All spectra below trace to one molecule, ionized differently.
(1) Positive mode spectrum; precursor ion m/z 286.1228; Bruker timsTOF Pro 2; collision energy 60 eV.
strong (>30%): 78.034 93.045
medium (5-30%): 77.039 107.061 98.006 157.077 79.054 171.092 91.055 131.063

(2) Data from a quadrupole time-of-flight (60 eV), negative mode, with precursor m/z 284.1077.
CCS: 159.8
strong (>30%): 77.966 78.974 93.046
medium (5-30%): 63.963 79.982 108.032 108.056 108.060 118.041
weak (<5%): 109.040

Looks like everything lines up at 285.1155 from 286.1228 as [M+H]+, 285.1150 from 284.1077 as [M-H]- neutral.
{"formula": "C12H19N3O3S", "fragments": "from the [M-H]- precursor, 93.046 C5H5N2-; 79.982 H2NO2S-; 78.974 HNO2S-; 77.966 NO2S-; 63.963 O2S-", "smiles": "CC1(O)CCCN(c2ncccc2S(N)(=O)=O)CC1", "name": "2-(4-hydroxy-4-methylazepan-1-yl)pyridine-3-sulfonamide"}
